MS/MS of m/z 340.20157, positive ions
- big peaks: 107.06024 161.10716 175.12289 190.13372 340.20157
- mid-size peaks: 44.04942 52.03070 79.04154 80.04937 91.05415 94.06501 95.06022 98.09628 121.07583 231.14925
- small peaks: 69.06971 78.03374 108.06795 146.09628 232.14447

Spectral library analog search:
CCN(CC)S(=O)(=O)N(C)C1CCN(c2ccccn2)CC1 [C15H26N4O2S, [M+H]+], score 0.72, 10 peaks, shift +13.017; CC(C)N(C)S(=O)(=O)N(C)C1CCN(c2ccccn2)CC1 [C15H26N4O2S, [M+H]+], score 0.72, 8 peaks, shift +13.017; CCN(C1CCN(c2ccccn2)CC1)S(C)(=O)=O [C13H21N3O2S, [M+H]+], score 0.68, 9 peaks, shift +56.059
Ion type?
[M+H]+
Exact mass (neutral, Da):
339.1947
Formulas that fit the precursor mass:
C20H25N3O2 (-1.1 ppm), C15H26ClN7 (+1.4 ppm), C13H22FN9O (+3.4 ppm); 14 CHNOPSFCl formulas within 5 ppm
Neutral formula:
C20H25N3O2
Which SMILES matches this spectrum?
Cc1ccccc1OCC(=O)NCC1CCN(c2ccncc2)CC1
Instrument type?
Orbitrap ID-X, MSn scans merged into one pseudo-MS2
Which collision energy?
stepped or merged NCE 15/20/40/45/60
